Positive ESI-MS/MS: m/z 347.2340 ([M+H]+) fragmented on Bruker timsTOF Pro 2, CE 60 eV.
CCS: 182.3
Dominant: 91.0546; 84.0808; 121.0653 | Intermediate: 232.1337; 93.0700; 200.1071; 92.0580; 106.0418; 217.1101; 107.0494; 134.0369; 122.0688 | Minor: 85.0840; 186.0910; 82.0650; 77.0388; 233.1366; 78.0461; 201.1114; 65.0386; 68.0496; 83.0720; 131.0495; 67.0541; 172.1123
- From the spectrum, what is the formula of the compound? C20H30N2O3
- Give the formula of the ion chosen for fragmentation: C20H31N2O3+
- Any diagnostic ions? 91.0546 = benzyl/tropylium
- Enter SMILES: COc1ccccc1CC(=O)N1CCCC1CN1CC(C)OC(C)C1
